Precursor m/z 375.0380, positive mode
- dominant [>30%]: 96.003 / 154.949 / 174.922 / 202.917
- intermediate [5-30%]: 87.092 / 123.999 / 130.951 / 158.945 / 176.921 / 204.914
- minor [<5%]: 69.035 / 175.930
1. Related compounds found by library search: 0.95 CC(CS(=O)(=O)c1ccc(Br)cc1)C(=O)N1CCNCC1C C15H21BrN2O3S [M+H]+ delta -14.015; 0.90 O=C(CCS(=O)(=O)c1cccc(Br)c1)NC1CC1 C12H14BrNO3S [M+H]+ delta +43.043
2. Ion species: [M+H]+
3. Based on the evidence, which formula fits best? C14H19BrN2O3S
4. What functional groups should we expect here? amide; sulfone; primary amine; benzene ring; pyrrolidine; aryl bromide
5. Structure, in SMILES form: c1cc(S(=O)(=O)CC(C)C(=O)N2CCC(N)C2)ccc1Br
6. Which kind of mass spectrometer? Bruker timsTOF Pro 2
7. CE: 60 eV
8. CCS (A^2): 180.8
